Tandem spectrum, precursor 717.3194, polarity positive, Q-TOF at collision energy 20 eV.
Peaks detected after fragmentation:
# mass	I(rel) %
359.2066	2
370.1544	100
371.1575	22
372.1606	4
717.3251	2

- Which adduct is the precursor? [2M+Na]+
- Mass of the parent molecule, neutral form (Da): 347.1645
- MolecularFormula: C18H22FN3O3
